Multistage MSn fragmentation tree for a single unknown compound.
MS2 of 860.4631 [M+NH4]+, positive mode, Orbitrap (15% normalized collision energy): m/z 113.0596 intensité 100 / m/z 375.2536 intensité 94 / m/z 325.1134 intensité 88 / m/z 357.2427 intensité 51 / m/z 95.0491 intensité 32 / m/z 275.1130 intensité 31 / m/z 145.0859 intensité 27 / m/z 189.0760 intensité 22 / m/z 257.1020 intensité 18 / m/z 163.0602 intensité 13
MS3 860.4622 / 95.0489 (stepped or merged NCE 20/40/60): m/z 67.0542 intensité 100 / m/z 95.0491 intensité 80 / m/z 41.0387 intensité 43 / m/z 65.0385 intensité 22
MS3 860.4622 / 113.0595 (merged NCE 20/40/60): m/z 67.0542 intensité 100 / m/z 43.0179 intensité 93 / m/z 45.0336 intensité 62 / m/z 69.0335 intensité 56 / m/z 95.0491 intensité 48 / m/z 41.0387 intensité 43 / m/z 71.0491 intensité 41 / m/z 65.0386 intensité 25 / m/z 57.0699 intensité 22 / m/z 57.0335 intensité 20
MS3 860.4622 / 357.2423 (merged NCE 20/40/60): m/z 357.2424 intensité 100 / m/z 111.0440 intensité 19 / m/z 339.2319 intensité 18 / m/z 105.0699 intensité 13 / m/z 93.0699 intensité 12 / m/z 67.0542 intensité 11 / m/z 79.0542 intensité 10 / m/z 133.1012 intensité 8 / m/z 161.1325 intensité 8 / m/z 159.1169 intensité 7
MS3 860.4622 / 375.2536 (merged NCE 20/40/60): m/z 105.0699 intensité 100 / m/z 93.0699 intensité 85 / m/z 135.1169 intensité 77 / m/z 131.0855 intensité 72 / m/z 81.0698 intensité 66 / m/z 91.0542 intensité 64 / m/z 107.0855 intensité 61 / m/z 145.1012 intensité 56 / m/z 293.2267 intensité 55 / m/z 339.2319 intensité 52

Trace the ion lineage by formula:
C42H70NO17+, minus C36H63NO16 gives C6H7O+
C42H70NO17+, minus C36H61NO15 gives C6H9O2+
C42H70NO17+, minus C19H37NO14 gives C23H33O3+
C42H70NO17+, minus C19H35NO13 gives C23H35O4+
- What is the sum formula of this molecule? C42H66O17
- Natural-product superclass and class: Terpenoids > Steroids
- Best-matching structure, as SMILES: COC1CC(OC2CCC3(C)C(CCC4C3CCC3(C)C(C5=CC(=O)OC5)CCC43O)C2)OC(C)C1OC1OC(COC2OC(CO)C(O)C(O)C2O)C(O)C(O)C1O
- So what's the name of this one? Echujin
- Common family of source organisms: Apocynaceae
